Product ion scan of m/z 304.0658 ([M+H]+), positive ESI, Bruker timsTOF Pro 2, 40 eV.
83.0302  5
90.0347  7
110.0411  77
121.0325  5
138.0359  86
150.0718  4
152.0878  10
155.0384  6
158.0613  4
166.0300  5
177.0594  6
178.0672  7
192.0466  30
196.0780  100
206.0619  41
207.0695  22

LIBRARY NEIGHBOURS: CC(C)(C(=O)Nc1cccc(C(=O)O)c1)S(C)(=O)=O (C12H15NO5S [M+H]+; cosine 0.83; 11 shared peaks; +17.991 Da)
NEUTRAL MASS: 303.0577
FORMULA: C12H14FNO5S
FRAGMENTS: 196.0780 C10H14NOS+; 138.0359 C7H5FNO+; 110.0411 C6H5FN+
SMILES: CC(C)(C(=O)Nc1cc(C(=O)O)ccc1F)S(C)(=O)=O
